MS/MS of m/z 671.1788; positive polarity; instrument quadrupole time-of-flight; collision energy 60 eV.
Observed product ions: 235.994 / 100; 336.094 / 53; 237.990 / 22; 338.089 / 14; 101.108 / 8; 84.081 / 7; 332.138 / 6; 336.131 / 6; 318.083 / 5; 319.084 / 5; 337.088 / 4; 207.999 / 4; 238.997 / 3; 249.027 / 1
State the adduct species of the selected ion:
[2M+H]+
What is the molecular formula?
C16H18ClN3OS
Structure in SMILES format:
c1(-c2ccccc2Cl)nc(CC(=O)N2CCC(CN)C2)cs1
